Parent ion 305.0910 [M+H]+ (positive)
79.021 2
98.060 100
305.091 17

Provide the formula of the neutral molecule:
C13H12F4N2O2
Which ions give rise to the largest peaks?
98.060 C5H8NO+
Suggested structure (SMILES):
O=C1CCCC(C(=O)Nc2ccc(F)c(C(F)(F)F)c2)N1
Instrument:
Orbitrap ID-X
Energy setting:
NCE 20%
